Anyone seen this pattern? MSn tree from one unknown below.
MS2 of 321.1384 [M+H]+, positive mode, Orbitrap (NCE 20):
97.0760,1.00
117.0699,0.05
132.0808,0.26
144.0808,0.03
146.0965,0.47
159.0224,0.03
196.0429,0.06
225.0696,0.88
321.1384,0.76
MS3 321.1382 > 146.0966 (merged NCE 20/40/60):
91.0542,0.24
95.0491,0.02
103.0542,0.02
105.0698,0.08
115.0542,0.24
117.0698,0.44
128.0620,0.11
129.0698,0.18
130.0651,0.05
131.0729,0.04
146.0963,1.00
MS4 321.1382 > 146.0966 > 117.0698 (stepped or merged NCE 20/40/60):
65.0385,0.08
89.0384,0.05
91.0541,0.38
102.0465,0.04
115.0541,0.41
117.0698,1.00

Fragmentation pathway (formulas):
C15H21N4O2S+ -(C5H9N3O2S)-> C10H12N+ -(CH3N)-> C9H9+
1. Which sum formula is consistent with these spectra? C15H20N4O2S
2. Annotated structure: C(NS(=O)(=O)c1cn(C)nc1C)C1Cc2ccccc2CN1
